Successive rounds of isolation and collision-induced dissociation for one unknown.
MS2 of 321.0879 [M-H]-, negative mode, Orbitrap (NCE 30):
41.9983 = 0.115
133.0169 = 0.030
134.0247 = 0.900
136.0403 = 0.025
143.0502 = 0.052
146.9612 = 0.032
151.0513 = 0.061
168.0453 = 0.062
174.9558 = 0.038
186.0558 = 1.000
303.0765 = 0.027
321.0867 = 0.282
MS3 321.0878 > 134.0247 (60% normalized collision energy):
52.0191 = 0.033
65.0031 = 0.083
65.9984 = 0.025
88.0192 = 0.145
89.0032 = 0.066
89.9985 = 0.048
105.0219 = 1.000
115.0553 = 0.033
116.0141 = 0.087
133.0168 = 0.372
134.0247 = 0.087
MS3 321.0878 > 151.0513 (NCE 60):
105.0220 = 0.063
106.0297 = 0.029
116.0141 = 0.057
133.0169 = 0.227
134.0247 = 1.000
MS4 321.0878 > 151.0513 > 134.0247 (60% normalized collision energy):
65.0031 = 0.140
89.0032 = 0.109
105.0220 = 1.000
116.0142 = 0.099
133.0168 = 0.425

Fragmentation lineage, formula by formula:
C18H13N2O4- -(C11H9NO2)-> C7H4NO2-
C18H13N2O4- -(C11H6O2)-> C7H7N2O2- -(H3N)-> C7H4NO2-
{"formula": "C18H14N2O4", "class": "Naphthalenecarboxylic acids and derivatives", "smiles": "O=C(NN=Cc1ccc(O)c(O)c1)c1cc2ccccc2cc1O", "name": "Dynasore"}
